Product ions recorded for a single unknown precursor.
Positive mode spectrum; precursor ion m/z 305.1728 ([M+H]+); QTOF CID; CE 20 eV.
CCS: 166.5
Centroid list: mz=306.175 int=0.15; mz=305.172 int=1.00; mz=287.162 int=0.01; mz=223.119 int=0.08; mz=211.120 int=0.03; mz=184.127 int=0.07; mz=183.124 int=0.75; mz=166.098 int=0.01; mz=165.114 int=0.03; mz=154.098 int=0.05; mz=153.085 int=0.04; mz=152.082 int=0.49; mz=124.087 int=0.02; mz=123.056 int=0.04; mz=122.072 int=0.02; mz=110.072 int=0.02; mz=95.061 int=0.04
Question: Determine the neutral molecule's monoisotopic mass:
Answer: 304.1648
Question: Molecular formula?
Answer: C14H20N6O2
Question: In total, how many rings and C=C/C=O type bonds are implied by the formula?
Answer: 8
Question: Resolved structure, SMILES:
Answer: Cc1ccnn1CC(=O)N(C)CC1OCCC1c1ncn[nH]1
